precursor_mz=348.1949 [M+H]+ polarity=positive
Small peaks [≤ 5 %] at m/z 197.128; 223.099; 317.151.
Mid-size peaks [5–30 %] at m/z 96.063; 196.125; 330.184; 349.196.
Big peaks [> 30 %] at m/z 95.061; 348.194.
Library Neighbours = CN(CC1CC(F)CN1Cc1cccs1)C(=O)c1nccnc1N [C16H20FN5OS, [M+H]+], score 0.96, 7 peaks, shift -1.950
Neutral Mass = 347.1870
Formula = C16H22FN7O
Neutral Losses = H2O (water) to 330.184
Smiles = CN(CC1CC(F)CN1Cc1ccnn1C)C(=O)c1nccnc1N
Instrument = Bruker timsTOF Pro 2
Collision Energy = stepped 20/40/60 eV
Ccs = 175.3
